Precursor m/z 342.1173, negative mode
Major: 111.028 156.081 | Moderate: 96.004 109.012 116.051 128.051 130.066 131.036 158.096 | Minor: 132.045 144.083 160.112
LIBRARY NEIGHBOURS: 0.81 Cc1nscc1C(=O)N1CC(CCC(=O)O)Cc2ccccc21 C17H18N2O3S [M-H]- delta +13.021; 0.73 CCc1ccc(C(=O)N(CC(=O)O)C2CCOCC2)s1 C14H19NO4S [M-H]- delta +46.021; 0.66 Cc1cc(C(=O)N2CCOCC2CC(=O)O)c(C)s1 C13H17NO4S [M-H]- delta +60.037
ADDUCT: [M-H]-
FORMULA: C19H21NO3S
FRAGMENTS: 156.081 C11H10N-; 116.051 C8H6N-; 111.028 C6H7S-; 109.012 C6H5S-; 96.004 C5H4S-
SMILES: Cc1cc(C(=O)N2CC(CCC(=O)O)Cc3ccccc32)c(C)s1
INSTRUMENT: Bruker timsTOF Pro 2
COLLISION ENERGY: 60 eV
CCS: 183.4
